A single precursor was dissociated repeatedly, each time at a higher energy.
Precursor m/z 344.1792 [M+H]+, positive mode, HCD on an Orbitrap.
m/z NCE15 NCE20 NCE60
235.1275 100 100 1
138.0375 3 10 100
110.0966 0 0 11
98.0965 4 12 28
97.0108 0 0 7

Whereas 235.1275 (C13H19N2S+) is the most intense fragment under gentle conditions, 138.0375 (C7H8NS+) prevails under harsh ones.
1. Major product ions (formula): 235.1275 C13H19N2S+, 138.0375 C7H8NS+, 110.0966 C7H12N+, 98.0965 C6H12N+
2. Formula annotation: C19H25N3OS
3. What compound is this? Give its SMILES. Cc1cccnc1OCC1CCN(Cc2nc3c(s2)CCC3)CC1
